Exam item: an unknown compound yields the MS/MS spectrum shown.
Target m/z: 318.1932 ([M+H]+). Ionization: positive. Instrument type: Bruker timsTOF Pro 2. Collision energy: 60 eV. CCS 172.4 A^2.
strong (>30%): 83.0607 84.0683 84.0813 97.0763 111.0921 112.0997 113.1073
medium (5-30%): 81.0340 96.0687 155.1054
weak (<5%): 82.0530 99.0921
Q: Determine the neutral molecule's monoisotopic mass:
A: 317.1852
Q: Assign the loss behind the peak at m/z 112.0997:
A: C10H12N3O2
Q: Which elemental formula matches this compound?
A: C16H23N5O2
Q: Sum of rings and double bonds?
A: 8
Q: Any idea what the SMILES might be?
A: CCN1CCN(C(=O)NCc2ccoc2)CC1c1nccn1C
